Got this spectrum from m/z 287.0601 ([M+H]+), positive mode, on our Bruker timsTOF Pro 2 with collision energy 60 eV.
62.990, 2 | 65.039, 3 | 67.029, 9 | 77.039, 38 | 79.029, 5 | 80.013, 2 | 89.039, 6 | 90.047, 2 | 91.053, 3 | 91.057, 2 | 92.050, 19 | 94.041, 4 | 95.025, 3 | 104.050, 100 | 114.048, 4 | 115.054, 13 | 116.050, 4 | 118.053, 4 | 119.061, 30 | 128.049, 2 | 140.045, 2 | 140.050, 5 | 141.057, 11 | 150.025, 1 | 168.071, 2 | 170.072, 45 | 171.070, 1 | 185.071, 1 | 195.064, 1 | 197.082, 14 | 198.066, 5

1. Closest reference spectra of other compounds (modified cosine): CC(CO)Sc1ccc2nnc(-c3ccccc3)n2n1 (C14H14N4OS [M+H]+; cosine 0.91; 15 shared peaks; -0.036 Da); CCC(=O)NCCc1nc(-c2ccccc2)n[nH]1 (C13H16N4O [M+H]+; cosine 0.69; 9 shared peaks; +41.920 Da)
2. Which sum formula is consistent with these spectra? C13H10N4O2S
3. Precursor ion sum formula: C13H11N4O2S+
4. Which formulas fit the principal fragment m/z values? 197.082 C11H9N4+; 77.039 C6H5+
5. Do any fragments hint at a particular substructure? 77.039 = phenyl
6. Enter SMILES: c1ccccc1-c1nnc2ccc(SCC(=O)O)nn12
